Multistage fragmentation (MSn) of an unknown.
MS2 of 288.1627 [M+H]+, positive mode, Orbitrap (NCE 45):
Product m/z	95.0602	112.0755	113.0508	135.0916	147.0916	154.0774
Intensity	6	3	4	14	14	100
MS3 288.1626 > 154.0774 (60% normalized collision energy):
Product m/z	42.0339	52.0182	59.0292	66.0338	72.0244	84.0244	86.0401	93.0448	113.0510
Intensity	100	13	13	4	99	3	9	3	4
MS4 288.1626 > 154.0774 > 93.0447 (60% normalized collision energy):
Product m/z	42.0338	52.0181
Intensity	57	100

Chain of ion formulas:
C15H19FN5+ -(C8H10N2)-> C7H9FN3+ -(C2H4FN)-> C5H5N2+
Formula: C15H18FN5
Smiles: Cc1cc(C)nc(C2CN(c3nc(C)nc(C)c3F)C2)n1
